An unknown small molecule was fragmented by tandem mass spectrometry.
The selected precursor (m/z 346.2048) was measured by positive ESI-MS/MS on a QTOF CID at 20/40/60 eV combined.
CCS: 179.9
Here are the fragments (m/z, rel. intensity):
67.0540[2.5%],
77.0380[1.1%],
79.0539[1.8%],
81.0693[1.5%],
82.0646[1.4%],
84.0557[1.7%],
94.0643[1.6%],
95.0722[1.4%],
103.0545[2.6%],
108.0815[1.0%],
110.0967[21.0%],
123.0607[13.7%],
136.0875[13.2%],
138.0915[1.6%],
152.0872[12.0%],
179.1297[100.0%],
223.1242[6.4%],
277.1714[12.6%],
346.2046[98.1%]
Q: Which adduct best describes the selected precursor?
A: [M+H]+
Q: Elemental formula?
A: C18H24FN5O
Q: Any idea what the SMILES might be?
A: O=C(CN1CCCC(Cn2cncn2)C1)NCCc1ccc(F)cc1
